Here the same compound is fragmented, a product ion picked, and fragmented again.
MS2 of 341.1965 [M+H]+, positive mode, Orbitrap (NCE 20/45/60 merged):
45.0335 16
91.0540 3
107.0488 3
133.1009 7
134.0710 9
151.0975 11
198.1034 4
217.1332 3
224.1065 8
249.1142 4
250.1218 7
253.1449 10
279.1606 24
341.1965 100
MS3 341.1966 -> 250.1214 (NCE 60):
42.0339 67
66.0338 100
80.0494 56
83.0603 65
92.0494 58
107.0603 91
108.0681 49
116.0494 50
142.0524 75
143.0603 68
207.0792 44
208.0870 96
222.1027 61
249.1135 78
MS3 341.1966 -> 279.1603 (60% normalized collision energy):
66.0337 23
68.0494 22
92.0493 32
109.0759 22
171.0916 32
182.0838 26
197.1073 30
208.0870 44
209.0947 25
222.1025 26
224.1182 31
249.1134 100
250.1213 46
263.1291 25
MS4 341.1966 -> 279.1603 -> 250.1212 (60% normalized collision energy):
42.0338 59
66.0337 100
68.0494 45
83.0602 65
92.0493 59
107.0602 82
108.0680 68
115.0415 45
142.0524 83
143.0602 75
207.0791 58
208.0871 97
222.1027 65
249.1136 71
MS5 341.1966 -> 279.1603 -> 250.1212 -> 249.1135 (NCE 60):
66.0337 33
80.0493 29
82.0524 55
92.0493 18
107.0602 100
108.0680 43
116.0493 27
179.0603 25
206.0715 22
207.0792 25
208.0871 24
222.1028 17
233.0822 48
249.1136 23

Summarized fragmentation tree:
C19H25N4O2+ -(C4H11O2)-> C15H14N4+
C19H25N4O2+ -(C2H6O2)-> C17H19N4+ -(C2H5)-> C15H14N4+ -(H)-> C15H13N4+
1. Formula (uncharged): C19H24N4O2
2. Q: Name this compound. 2-(2-((2-ethyl-5-methyl-3-phenylpyrazolo[1,5-a]pyrimidin-7-yl)amino)ethoxy)ethanol
3. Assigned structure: CCc1nn2c(NCCOCCO)cc(C)nc2c1-c1ccccc1
